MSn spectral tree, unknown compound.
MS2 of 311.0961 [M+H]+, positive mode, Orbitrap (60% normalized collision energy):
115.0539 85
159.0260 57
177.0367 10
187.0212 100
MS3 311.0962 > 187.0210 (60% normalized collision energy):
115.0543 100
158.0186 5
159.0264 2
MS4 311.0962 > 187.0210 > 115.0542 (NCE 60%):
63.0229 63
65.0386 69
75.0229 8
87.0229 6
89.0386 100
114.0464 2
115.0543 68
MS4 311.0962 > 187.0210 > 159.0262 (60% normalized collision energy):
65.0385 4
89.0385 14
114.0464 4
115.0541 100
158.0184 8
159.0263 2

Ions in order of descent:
C16H15N4OS+ -(C5H8N4)-> C11H7OS+ -(CO)-> C10H7S+
formula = C16H14N4OS
smiles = O=C(c1ccc(-c2ccsc2)cc1)N1CC(n2nccn2)C1
